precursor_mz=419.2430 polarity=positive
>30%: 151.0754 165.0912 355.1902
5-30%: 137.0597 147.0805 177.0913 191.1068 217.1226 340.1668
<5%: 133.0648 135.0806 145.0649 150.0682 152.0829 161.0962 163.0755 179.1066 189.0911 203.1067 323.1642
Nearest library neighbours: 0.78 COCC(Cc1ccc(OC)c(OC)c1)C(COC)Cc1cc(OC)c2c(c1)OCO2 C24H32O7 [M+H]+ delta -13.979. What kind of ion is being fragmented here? [M+H]+. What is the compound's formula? C24H34O6. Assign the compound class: Lignans, neolignans and related compounds > Dibenzylbutane lignans. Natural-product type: Shikimates and Phenylpropanoids / Lignans / Dibenzylbutane lignans. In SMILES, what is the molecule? c1cc(CC(COC)C(COC)Cc2ccc(OC)c(OC)c2)cc(OC)c1OC. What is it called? Phyllanthin. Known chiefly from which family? Phyllanthaceae. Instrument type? Orbitrap ID-X. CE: NCE 15%.
